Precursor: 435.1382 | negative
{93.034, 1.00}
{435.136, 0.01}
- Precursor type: [M-H]-
- Molecular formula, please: C24H24N2O4S
- Which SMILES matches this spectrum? O=C(c1ccccc1)N1CCCc2cc(NS(=O)(=O)CCOc3ccccc3)ccc21
- MS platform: Orbitrap ID-X
- Collision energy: NCE 30
